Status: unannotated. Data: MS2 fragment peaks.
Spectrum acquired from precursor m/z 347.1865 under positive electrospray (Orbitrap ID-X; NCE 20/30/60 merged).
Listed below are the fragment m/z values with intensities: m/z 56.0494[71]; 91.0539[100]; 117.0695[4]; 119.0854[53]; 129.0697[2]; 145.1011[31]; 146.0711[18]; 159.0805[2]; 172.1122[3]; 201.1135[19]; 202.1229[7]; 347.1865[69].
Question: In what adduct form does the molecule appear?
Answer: [M+H]+
Question: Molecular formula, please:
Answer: C21H22N4O
Question: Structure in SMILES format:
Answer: CCC(C(=O)N1CC(n2cc(-c3ccccc3)nn2)C1)c1ccccc1
